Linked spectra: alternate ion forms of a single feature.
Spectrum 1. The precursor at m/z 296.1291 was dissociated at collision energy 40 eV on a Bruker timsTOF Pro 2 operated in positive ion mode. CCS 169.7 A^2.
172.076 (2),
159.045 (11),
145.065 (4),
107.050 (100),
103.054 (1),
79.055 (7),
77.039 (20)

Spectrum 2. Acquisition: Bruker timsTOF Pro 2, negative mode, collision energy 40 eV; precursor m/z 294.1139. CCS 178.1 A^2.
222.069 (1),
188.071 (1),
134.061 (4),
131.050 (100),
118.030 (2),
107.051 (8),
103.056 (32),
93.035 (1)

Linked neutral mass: 295.1218 from 296.1291 as [M+H]+, 295.1212 from 294.1139 as [M-H]-
1. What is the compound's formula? C18H17NO3
2. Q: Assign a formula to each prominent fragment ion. from the [M+H]+ precursor, 159.045 C10H7O2+; 107.050 C7H7O+; 79.055 C6H7+; 77.039 C6H5+
3. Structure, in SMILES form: Cc1c(C(=O)N(C)Cc2cccc(O)c2)oc2ccccc12
